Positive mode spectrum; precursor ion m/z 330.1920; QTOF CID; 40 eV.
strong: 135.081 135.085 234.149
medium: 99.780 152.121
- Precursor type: [M+H]+
- Neutral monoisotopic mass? 329.1852
- Formula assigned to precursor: C17H24N5O2+
- Assign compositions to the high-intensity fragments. 135.081 C9H11O+
- Peak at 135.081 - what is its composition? C9H11O+
- Assign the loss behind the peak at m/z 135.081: C8H13N5O
- Suggest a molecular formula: C17H23N5O2
- Unsaturation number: 9
- Groups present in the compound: amide, tertiary amine, benzene ring, piperidine
- Structure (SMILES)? Cc1ccccc1OCCN1CCCC(n2cnc(C(N)=O)n2)C1
- Known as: 1-{1-[2-(2-methylphenoxy)ethyl]piperidin-3-yl}-1H-1,2,4-triazole-3-carboxamide
